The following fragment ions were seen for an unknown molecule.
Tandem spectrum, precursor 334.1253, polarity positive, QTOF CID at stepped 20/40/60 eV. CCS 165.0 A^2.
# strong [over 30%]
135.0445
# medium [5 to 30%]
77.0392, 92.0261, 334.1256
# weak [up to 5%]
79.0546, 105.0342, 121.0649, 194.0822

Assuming [M+H]+, what neutral mass results? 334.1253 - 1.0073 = 333.1180 Da.
Within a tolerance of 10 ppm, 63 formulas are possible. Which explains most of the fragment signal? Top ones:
C18H17F2NO3 +1.1 ppm, 100%
C13H15N7O4 -1.6 ppm, 100%
C12H19N3O8 +2.4 ppm, 100%
Both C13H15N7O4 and C18H17F2NO3 rationalize the MS/MS pattern to the same extent, and the correct formula is C18H17F2NO3 (+1.1 ppm, RDBE 10).
Fragment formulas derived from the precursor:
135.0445 C8H7O2+, loss of C10H11F2NO; methylenedioxybenzyl or methoxybenzoyl
92.0261 C6H4O+, loss of C12H14F2NO2
Q: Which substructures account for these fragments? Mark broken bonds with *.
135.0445 *C(=O)c1ccccc1OC
92.0261 *Oc1ccccc1*
Spectrum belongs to 5-(2,5-difluorophenyl)-1-(2-methoxybenzoyl)pyrrolidin-3-ol (C18H17F2NO3); structure given as COc1ccccc1C(=O)N1CC(O)CC1c1cc(F)ccc1F.
